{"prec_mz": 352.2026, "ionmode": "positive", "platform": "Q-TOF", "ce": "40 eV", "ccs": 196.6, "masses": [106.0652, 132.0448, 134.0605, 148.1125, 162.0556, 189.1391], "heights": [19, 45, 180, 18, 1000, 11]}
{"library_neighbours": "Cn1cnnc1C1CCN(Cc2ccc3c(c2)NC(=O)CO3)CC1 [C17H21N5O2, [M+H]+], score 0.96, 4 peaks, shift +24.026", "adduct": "[M+H]+", "formula": "C21H25N3O2", "smiles": "Cc1ccc(C)c(N2CCN(Cc3ccc4c(c3)NC(=O)CO4)CC2)c1"}
